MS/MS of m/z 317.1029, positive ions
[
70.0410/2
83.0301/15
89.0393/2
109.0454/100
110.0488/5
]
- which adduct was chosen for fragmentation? [M+H]+
- Enter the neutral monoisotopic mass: 316.0947
- Which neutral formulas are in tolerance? C12H19F3O4S (0.0 ppm), C13H12F4N4O (+2.8 ppm), C12H17ClN4O4 (+5.7 ppm); 62 CHNOPSFCl formulas within 10 ppm
- Suggest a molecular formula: C13H12F4N4O
- Structure, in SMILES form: O=C(Cn1cncn1)N(Cc1ccc(F)cc1)CC(F)(F)F
- MS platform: Bruker timsTOF Pro 2
- Which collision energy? 60 eV
- Collision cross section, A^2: 171.4
